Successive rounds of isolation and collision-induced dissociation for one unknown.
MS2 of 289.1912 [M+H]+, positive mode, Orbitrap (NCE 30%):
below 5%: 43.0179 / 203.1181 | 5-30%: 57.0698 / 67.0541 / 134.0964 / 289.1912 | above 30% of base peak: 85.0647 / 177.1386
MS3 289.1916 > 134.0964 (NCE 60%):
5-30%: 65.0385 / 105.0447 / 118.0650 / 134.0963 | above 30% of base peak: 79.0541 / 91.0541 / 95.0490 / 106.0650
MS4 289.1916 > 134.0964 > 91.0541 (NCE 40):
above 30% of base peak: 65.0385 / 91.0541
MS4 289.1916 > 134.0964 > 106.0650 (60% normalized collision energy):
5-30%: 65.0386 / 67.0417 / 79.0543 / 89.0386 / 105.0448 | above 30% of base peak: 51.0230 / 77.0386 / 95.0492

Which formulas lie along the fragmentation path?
C17H25N2O2+ -(C8H13NO2)-> C9H12N+ -(C2H5N)-> C7H7+
C17H25N2O2+ -(C8H13NO2)-> C9H12N+ -(C2H4)-> C7H8N+
Q: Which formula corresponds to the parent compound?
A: C17H24N2O2
Q: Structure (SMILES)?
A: O=C(C1CCCCO1)N1CCC(Cc2cccnc2)CC1
